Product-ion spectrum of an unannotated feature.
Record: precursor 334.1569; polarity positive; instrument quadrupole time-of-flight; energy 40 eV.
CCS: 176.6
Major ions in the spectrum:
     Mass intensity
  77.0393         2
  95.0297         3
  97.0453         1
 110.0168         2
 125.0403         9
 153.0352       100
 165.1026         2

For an [M+H]+ ion, the uncharged species has mass 334.1569 - 1.0073 = 333.1496 Da.
10 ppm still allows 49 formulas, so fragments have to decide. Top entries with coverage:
C14H21F2N3O4 -1.2 ppm, 100%
C17H20FN3O3 +2.3 ppm, 100%
C10H17F2N9O2 +6.9 ppm, 100%
Both C17H20FN3O3 and C14H21F2N3O4 annotate the same product ions, yet the formula is C17H20FN3O3 (+2.3 ppm, RDBE 9).
Reading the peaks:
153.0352 C8H6FO2+, loss of C9H15N3O
125.0403 C7H6FO+, loss of C10H15N3O2
95.0297 C6H4F+, loss of C11H17N3O3
Here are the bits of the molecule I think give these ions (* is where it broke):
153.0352 *C(=O)c1ccc(OC)c(F)c1
125.0403 *c1ccc(OC)c(F)c1
95.0297 *c1ccc(*)c(F)c1
Spectrum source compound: COc1ccc(C(=O)NC2CCC(Cc3nnc(C)o3)C2)cc1F, C17H20FN3O3.
